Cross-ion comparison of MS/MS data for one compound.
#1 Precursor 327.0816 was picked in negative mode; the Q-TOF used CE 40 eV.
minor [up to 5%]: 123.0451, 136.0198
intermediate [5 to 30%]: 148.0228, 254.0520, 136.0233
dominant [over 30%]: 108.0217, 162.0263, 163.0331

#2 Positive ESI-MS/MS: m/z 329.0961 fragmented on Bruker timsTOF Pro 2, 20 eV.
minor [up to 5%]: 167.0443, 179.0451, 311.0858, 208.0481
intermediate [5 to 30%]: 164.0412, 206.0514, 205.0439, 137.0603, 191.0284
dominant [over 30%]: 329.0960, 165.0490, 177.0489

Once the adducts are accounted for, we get 328.0889 from 327.0816 as [M-H]-, 328.0888 from 329.0961 as [M+H]+.
Proposed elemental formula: C17H16N2O3S
Assign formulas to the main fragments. from the [M+H]+ precursor, 206.0514 C10H10N2OS+, 205.0439 C10H9N2OS+, 177.0489 C9H9N2S+, 165.0490 C8H9N2S+, 164.0412 C8H8N2S+
What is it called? 2-(4-methoxyphenoxy)-N-(6-methyl-1,3-benzothiazol-2-yl)acetamide
Give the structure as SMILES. COc1ccc(OCC(=O)Nc2nc3ccc(C)cc3s2)cc1
